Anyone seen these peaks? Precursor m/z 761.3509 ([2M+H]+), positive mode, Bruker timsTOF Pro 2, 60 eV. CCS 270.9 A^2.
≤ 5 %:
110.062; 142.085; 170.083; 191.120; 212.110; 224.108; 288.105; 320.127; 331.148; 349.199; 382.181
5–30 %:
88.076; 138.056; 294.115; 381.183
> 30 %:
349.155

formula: C22H24N2O4
smiles: COCCN1CC(C(=O)Nc2cccc(-c3ccc4c(c3)CCO4)c2)CC1=O
name: N-[3-(2,3-dihydro-1-benzofuran-5-yl)phenyl]-1-(2-methoxyethyl)-5-oxopyrrolidine-3-carboxamide
